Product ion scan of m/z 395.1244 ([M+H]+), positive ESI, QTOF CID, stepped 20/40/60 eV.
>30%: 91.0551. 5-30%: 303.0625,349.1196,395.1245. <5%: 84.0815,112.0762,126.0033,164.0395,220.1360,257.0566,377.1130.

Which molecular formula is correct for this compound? C16H21F3N2O4S. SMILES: O=C(O)C1CCN(S(=O)(=O)N(CCC(F)(F)F)Cc2ccccc2)CC1.
